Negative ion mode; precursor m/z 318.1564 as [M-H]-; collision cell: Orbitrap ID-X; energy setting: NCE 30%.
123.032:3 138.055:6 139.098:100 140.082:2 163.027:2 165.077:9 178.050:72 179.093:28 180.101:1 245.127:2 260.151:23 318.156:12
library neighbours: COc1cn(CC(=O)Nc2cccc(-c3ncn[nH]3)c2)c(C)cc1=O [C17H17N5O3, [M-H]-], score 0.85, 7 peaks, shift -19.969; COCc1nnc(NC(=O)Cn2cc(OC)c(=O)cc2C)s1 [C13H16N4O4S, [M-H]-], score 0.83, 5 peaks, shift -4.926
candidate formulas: C11H25F3N3O2P (+0.1 ppm), C9H22N9O2P (+0.8 ppm), C15H29NO2S2 (-0.9 ppm), C15H21N5O3 (-2.4 ppm), C15H24ClF2N3 (+3.1 ppm); 10 CHNOPSFCl formulas within 5 ppm
formula: C15H21N5O3
smiles: COc1cn(CC(=O)Nc2n[nH]c(CC(C)C)n2)c(C)cc1=O
